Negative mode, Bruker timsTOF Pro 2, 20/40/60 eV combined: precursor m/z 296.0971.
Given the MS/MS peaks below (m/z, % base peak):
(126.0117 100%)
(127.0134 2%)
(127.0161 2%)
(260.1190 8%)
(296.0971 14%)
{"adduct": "[M-H]-", "neutral_mass": "297.1033", "formula": "C17H16ClN3", "fragments": "260.1190 C17H14N3-, 126.0117 C6H5ClN-", "name": "4-chloro-N-{[5-(3-methylphenyl)-1H-pyrazol-4-yl]methyl}aniline", "smiles": "Cc1cccc(-c2[nH]ncc2CNc2ccc(Cl)cc2)c1"}
